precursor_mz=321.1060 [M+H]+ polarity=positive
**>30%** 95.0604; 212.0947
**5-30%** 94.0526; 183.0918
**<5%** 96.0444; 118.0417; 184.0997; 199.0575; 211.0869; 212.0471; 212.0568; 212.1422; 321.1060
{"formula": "C19H16N2OS", "fragments": "212.0947 C13H12N2O+; 183.0918 C12H11N2+; 95.0604 C5H7N2+; 94.0526 C5H6N2+", "groups": "amide, thioether, benzene ring, pyridine", "smiles": "O=C(Nc1ccncc1)C(Sc1ccccc1)c1ccccc1", "name": "2-phenyl-2-(phenylsulfanyl)-N-(pyridin-4-yl)acetamide", "instrument": "Orbitrap ID-X", "collision_energy": "NCE 30%"}
